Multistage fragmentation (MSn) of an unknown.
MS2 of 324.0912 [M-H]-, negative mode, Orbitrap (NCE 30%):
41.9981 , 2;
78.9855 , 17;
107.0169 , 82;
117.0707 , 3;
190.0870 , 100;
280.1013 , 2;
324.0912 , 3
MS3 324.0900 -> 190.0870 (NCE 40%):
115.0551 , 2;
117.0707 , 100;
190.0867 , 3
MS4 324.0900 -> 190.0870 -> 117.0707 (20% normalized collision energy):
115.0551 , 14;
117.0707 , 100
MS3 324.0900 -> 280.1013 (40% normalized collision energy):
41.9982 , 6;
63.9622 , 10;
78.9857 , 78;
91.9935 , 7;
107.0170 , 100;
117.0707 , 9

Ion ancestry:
C15H18NO5S- -(C4H6O3S)-> C11H12NO2- -(C2H3NO2)-> C9H9-
C15H18NO5S- -(CO2)-> C14H18NO3S-
formula	C15H19NO5S
smiles	CC(C(=O)N1CC(C(=O)O)C(c2ccccc2)C1)S(C)(=O)=O
